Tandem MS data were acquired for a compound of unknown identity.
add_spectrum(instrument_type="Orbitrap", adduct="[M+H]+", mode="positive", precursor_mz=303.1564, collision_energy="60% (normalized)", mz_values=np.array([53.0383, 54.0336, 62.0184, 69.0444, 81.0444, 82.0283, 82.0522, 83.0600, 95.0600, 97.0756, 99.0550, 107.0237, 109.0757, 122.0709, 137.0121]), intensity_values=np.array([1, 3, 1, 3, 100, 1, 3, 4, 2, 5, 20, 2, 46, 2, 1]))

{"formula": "C14H18N6O2", "smiles": "CCn1nccc1CN(CCO)c1ncnc2onc(C)c12"}
